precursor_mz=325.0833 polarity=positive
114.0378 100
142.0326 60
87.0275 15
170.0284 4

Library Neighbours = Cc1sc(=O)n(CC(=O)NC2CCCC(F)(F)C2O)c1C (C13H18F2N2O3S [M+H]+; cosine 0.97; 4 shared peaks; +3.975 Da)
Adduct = [M+H]+
Formula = C12H15F3N2O3S
Groups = amide, alcohol, pyrrolidine, thiazole, trifluoromethyl
Smiles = Cc1sc(=O)n(CC(=O)N2CCC(O)(C(F)(F)F)C2)c1C
Instrument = Bruker timsTOF Pro 2
Collision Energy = 40 eV
Ccs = 166.1
